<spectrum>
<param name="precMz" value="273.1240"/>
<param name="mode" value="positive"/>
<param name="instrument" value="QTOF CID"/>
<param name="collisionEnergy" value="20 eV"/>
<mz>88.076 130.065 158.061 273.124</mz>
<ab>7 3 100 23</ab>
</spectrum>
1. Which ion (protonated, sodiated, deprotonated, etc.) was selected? [M+H]+
2. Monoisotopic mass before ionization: 272.1161
3. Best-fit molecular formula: C15H16N2O3
4. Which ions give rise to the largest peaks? 158.061 C10H8NO+; 130.065 C9H8N+; 88.076 C4H10NO+
5. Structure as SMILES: Cc1ccc(-c2cc(C(=O)N3CCC(O)C3)on2)cc1
